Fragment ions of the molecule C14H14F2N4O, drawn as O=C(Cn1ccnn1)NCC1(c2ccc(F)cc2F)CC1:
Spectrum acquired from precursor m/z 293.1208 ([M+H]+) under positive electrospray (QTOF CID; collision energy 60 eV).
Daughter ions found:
127.036 100 C7H5F2+
139.036 22 C8H5F2+
119.030 22 C8H4F+
99.023 8
164.044 8 C10H6F2+
151.036 7 C9H5F2+
152.043 6 C9H6F2+
147.035 6
101.020 3
146.053 3
107.029 3 C7H4F+
147.060 3 C10H8F+
133.045 2 C9H6F+
98.015 2
